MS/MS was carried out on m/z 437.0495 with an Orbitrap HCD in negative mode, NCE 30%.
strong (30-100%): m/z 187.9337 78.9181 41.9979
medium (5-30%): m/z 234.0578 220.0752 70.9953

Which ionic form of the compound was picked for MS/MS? [M-H]-. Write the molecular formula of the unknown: C22H19BrN2O3. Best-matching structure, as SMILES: COc1ccc(C(CNC(=O)c2ccc(Br)o2)c2c[nH]c3ccccc23)cc1.
